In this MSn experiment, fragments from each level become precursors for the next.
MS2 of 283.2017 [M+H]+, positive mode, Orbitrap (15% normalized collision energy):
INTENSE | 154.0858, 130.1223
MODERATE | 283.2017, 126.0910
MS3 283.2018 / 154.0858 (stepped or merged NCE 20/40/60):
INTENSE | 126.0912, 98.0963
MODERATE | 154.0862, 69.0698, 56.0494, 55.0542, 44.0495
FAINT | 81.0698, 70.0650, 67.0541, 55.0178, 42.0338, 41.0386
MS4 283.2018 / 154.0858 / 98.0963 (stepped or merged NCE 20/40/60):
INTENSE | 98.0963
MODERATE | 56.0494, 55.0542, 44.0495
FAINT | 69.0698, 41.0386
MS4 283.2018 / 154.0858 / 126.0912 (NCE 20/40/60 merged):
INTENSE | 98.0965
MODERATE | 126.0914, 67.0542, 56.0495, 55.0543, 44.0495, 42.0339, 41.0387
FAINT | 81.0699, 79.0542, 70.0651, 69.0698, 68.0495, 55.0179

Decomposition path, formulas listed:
C15H27N2O3+, minus C7H15NO gives C8H12NO2+, minus C2O2 gives C6H12N+
C15H27N2O3+, minus C7H15NO gives C8H12NO2+, minus CO gives C7H12NO+
- Proposed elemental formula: C15H26N2O3
- Structure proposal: C1CCN(C(=O)CN2CCCCCC2=O)C(CCO)C1
